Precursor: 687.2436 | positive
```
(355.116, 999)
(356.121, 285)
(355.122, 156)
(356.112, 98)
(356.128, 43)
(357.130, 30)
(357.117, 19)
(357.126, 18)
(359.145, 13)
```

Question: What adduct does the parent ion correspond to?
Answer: [2M+Na]+
Question: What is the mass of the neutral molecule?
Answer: 332.1285
Question: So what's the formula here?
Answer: C16H17FN4O3
Question: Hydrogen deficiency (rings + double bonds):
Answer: 10
Question: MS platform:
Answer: Bruker timsTOF Pro 2
Question: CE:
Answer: 20 eV
